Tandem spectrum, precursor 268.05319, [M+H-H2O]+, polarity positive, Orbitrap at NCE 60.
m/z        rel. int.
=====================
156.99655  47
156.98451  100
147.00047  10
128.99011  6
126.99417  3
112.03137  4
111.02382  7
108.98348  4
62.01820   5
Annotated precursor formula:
C13H12ClFNO2+
What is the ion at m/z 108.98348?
C6H2Cl+
Which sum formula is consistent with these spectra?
C13H13ClFNO3
In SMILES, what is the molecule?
O=C(O)C1CCCN(C(=O)c2cc(Cl)ccc2F)C1
